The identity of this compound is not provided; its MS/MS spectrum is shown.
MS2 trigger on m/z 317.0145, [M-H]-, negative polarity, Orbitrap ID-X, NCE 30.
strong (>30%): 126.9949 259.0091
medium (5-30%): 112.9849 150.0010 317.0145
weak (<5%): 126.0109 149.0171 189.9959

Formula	C15H11ClN2O2S
Groups	amide; benzene ring; thiazole; aryl chloride
Smiles	O=C(COc1ccc(Cl)cc1)Nc1ccc2ncsc2c1
